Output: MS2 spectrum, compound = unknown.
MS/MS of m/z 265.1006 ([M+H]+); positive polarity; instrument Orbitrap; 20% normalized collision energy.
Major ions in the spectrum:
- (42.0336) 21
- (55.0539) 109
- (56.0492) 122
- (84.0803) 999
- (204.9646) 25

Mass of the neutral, [M+H]+ basis: 265.1006 - 1.0073 = 264.0933 Da
Of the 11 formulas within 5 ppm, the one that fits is C13H16N2O2S (+0.3 ppm, RDBE 7).
Peak-by-peak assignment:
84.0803 C5H10N+, loss of C8H7NO2S; tetrahydropyridinium (piperidine type)
56.0492 C3H6N+, loss of C10H11NO2S
55.0539 C4H7+, loss of C9H10N2O2S
Bond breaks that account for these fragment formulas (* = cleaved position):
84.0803 *C1CCNCC1
Annotation: COc1ccc2nc(OC3CCNCC3)sc2c1, C13H16N2O2S
